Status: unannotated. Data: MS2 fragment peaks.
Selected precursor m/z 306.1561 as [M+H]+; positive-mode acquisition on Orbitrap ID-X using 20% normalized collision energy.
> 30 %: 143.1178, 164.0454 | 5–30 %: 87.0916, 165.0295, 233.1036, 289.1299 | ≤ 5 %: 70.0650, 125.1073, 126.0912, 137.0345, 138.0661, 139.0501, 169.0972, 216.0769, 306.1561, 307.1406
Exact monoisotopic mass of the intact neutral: 305.1488
Ion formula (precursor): C14H20N5O3+
Label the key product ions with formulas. 233.1036 C11H13N4O2+, 164.0454 C7H6N3O2+, 143.1178 C7H15N2O+
What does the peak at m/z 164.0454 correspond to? C7H6N3O2+
Neutral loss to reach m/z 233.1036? C3H7NO
Identify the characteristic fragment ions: 70.0650 = pyrrolinium (proline/pyrrolidine immonium)
Which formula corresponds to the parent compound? C14H19N5O3
Compute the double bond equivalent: 8
Anyone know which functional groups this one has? amide; urea; pyridine; pyrrolidine
Give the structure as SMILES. c1(NC(=O)NC2CCN(C(=O)CC)C2)ccc(C(N)=O)nc1
